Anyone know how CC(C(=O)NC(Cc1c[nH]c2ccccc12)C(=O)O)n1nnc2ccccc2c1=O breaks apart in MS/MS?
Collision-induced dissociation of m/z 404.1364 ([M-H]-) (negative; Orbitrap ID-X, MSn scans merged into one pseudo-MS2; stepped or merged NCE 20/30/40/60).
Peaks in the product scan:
41.998 84 CNO-
100.003 123 C3H2NO3-
115.042 64 C8H5N-
116.050 89 C8H6N-
128.050 104 C9H6N-
129.058 92 C9H7N-
130.066 506 C9H8N-
131.037 81
142.065 82 C10H8N-
146.060 91
157.076 999 C10H9N2-
174.055 310
186.055 72 C9H6N4O-
203.081 74
229.060 83 C12H9N2O3-
332.138 122
